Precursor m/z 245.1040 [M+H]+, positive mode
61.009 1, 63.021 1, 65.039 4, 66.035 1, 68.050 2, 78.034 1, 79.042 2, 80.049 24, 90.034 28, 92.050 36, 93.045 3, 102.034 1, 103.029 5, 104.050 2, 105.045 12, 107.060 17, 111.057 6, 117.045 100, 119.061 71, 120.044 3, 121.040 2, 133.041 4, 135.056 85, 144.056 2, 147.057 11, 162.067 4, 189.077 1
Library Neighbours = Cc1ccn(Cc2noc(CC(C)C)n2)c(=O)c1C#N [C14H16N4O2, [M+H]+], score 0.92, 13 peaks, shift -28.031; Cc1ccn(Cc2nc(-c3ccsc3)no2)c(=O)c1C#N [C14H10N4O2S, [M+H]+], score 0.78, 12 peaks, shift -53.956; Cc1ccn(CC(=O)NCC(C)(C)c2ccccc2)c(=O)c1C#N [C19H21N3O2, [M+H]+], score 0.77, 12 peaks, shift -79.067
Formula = C12H12N4O2
Smiles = CCc1nc(Cn2ccc(C)c(C#N)c2=O)no1
Name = 1-[(5-ethyl-1,2,4-oxadiazol-3-yl)methyl]-4-methyl-2-oxo-1,2-dihydropyridine-3-carbonitrile
Instrument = Bruker timsTOF Pro 2
Collision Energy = 40 eV
Ccs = 154.0
